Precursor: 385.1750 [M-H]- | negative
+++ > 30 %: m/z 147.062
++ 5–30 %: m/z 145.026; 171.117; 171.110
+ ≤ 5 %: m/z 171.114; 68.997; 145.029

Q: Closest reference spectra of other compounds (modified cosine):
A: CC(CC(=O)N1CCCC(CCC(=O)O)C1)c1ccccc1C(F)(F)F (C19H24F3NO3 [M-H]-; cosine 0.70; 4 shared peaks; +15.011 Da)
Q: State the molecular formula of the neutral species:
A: C19H25F3N2O3
Q: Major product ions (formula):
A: 171.114 C8H15N2O2-; 147.062 C10H8F-; 145.026 C7H4F3-
Q: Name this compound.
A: 2-[methyl(1-{3-[2-(trifluoromethyl)phenyl]butanoyl}piperidin-4-yl)amino]acetic acid
Q: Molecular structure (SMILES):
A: C1CC(N(C)CC(=O)O)CCN1C(=O)CC(C)c1ccccc1C(F)(F)F
Q: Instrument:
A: Bruker timsTOF Pro 2
Q: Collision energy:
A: 60 eV
Q: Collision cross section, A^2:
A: 184.9
